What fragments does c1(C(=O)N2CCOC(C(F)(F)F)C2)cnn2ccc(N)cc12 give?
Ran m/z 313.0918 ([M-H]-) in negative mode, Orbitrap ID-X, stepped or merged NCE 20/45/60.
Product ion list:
66.035, 2 / 68.995, 26 / 84.045, 3 / 91.000, 2 / 115.030, 2 / 131.048, 4 / 132.056, 38 / 158.035, 9 / 225.078, 3 / 243.088, 3 / 253.073, 3 / 313.092, 100
